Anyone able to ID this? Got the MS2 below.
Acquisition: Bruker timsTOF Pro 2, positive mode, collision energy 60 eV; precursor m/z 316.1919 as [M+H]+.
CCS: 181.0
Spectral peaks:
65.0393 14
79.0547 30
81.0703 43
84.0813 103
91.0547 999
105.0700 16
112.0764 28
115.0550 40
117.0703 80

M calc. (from [M+H]+): 316.1919 - 1.0073 = 315.1846 Da
Neutral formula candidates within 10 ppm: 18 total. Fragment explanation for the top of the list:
C12H25N7OS +1.6 ppm, 97%
C19H25NO3 +3.7 ppm, 100%
C17H22FN5 -4.1 ppm, 100%
C13H26N5O2P +7.0 ppm, 97%
Fragment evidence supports C19H25NO3 and C17H22FN5 equally; accepted formula C19H25NO3 at +3.7 ppm with RDBE 8.
Major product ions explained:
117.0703 C9H9+, loss of C10H17NO3
115.0550 C9H7+, loss of C10H19NO3
91.0547 C7H7+, loss of C12H19NO3; benzyl/tropylium
84.0813 C5H10N+, loss of C14H16O3; tetrahydropyridinium (piperidine type)
81.0703 C6H9+, loss of C13H17NO3
Substructure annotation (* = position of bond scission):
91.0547 *C(*)c1ccccc1
84.0813 *C1CCCN(*)C1
81.0703 *C1CCC(*)CC1
This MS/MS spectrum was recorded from O=C(O)C1CCCN(C(=O)C2CCC(c3ccccc3)CC2)C1, which has the formula C19H25NO3.
